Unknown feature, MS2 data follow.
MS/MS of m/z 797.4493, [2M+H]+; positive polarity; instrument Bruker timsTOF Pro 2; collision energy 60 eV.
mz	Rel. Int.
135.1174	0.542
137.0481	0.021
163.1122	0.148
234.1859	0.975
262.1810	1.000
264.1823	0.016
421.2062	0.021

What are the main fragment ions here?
262.1810 C16H24NO2+, 234.1859 C15H24NO+, 163.1122 C11H15O+, 135.1174 C10H15+
Composition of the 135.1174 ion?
C10H15+
Formula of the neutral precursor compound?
C23H30N2O4
Q: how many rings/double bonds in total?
10
Annotated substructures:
amide; benzene ring
Compound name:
2-[(adamantan-1-yl)formamido]-N-(1,3-dioxaindan-5-yl)-3-methylbutanamide
Translate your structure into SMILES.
C1C2CC3CC1CC(C(=O)NC(C(=O)Nc1ccc4c(c1)OCO4)C(C)C)(C2)C3
